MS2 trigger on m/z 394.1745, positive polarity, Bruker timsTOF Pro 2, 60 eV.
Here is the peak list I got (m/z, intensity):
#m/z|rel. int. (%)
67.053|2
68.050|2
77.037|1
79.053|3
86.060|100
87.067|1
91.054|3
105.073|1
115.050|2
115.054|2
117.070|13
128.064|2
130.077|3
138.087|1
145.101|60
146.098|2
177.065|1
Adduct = [M+Na]+
Formula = C20H25N3O4
Smiles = C1CN(C(=O)Cc2ccc3c(c2)CCCC3)C(c2noc(COC)n2)CO1
